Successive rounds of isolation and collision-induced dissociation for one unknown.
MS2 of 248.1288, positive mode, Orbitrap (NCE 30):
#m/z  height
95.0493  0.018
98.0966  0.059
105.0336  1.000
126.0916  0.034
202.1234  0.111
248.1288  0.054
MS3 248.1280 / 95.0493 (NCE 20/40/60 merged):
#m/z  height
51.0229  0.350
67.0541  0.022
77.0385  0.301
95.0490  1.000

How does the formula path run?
C14H18NO3+, minus C8H11NO2 gives C6H7O+
Name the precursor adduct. [M+H]+
Predicted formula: C14H17NO3
Structure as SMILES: CC1(C(=O)O)CCN(C(=O)c2ccccc2)CC1
Name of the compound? 1-benzoyl-4-methylpiperidine-4-carboxylic acid
